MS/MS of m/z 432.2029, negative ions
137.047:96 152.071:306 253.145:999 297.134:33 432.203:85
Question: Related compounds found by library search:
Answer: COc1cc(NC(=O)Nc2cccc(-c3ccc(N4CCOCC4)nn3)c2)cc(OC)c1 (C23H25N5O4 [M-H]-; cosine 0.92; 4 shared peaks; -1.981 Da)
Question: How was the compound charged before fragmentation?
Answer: [M-H]-
Question: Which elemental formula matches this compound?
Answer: C24H27N5O3
Question: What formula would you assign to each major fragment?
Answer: 253.145 C15H17N4-
Question: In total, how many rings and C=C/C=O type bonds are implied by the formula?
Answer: 14
Question: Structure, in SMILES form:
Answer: c1c(OC)ccc(NC(=O)Nc2cccc(-c3ccc(N4CCCCC4)nn3)c2)c1OC
Question: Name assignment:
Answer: 3-(2,4-DIMETHOXYPHENYL)-1-{3-[6-(PIPERIDIN-1-YL)PYRIDAZIN-3-YL]PHENYL}UREA
Question: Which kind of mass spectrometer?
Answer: Orbitrap ID-X
Question: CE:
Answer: NCE 15
